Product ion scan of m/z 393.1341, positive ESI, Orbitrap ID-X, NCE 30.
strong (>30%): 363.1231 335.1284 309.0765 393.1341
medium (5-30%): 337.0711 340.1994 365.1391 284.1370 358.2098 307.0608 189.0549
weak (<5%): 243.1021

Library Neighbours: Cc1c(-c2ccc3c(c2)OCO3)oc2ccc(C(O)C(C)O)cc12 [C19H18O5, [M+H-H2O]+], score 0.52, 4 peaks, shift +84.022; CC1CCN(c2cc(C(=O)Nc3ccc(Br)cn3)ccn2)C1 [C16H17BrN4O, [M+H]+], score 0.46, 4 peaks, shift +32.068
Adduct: [M+H-H2O]+
Neutral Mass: 410.1366
Formula: C23H22O7
Class: Phenylpropanoids and polyketides > Isoflavonoids > Rotenoids
Smiles: COc1ccc2c(c1CC=C(C)C)OC1COc3cc4c(cc3C1(O)C2=O)OCO4
Name: Usararotenoid C
Reported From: Millettia usaramensis
